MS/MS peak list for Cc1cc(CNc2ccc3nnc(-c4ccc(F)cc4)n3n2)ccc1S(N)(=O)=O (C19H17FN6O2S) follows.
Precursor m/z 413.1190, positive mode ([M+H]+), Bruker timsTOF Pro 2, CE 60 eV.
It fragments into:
77.0387 (20), 80.0371 (12), 90.0465 (13), 91.0544 (22), 103.0545 (34), 104.0619 (26), 105.0696 (18), 118.0653 (21), 119.0733 (26), 120.0810 (100), 121.0650 (70), 122.0403 (46), 137.0518 (14), 202.0652 (36), 215.0732 (29), 228.0678 (23), 229.0759 (47), 290.1016 (16), 332.1298 (20), 333.1369 (16)
CCS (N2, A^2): 191.2
